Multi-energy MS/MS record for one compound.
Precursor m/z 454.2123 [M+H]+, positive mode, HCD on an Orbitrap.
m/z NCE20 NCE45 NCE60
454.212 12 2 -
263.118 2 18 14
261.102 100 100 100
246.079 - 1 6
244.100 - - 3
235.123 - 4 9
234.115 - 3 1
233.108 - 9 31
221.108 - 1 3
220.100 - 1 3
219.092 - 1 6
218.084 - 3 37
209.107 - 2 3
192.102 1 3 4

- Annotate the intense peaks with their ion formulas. 263.118 C17H15N2O+; 261.102 C17H13N2O+; 233.108 C16H13N2+; 218.084 C15H10N2+
- From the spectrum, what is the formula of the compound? C28H27N3O3
- Compound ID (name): SIS3 free base
- Canonical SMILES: COc1cc2c(cc1OC)CN(C(=O)C=Cc1c(-c3ccccc3)n(C)c3ncccc13)CC2
